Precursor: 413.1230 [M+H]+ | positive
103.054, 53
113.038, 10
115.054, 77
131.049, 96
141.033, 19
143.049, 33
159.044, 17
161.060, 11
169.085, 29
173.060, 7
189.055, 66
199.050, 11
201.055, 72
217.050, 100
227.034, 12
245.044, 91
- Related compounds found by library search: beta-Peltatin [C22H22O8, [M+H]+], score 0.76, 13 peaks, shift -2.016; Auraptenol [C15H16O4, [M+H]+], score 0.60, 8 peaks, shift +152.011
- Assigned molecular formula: C22H20O8
- Peak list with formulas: 245.044 C13H9O5+; 217.050 C12H9O4+; 131.049 C9H7O+
- Compound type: Lignan lactones
- Classify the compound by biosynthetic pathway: Shikimates and Phenylpropanoids > Lignans > Arylnaphthalene and aryltetralin lignans
- Predicted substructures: lactone; ketone; methoxy; benzene ring
- Connectivity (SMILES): COc1cc(C2c3cc4c(cc3C(=O)C3COC(=O)C32)OCO4)cc(OC)c1OC
- Which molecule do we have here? Podophyllotoxone
- MS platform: Orbitrap ID-X, MSn scans merged into one pseudo-MS2
- Collision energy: merged NCE 20/30/40/60
